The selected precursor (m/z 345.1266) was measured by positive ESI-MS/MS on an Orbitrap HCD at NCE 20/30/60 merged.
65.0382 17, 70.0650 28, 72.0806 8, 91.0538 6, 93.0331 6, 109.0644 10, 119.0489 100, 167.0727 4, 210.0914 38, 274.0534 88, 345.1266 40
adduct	[M+H]+
formula	C18H20N2O3S
neutral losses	C4H9N (pyrrolidine) to 274.0534
rdbe	10
groups	amide; sulfonamide; benzene ring; pyrrolidine
smiles	Cc1cccc(C(=O)Nc2ccc(S(=O)(=O)N3CCCC3)cc2)c1
